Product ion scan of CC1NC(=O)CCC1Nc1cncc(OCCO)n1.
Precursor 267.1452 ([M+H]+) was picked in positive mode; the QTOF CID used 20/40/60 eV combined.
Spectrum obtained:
high [over 30%]: [206.093, 250.119, 267.145]
mid [5 to 30%]: [84.081, 112.051, 112.076, 134.072, 152.082, 156.077, 164.082, 178.098, 223.119]
low [up to 5%]: [95.025, 95.050, 148.051, 162.066]
Ion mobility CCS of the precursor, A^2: 156.6
